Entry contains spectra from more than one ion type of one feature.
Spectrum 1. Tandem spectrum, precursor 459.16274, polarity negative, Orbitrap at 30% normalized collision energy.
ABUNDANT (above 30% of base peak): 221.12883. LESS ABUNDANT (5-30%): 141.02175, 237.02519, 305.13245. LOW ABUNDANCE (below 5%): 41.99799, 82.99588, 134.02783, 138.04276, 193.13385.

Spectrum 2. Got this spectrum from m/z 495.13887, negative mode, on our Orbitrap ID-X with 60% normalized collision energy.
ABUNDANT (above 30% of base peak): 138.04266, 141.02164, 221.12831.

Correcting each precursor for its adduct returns 460.1700 from 459.16274 as [M-H]-, 460.1695 from 495.13887 as [M+Cl]-.
Elemental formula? C23H29ClN4O2S. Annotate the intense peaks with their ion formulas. from the [M-H]- precursor, 305.13245 C16H21N2O2S-; 237.02519 C11H10ClN2S-; 221.12883 C12H17N2O2-; 41.99799 CNO-. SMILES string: Cc1ncc(Cl)cc1NCc1ccc(C(=O)NC(CC2CCCC2)C(=O)NC2CC2)s1.
